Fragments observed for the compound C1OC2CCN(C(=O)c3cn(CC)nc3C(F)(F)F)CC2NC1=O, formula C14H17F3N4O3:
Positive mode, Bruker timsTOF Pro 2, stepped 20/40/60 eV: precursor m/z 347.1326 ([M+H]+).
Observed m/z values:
s [above 30% of base peak]	163.012 [C5H2F3N2O+],191.044 [C7H6F3N2O+],327.128 [C14H17F2N4O3+],347.133 [C14H18F3N4O3+]
m [5-30%]	143.006
w [below 5%]	82.066 [C5H8N+],87.004,173.052 [C7H7F2N2O+],220.090,249.116,279.126
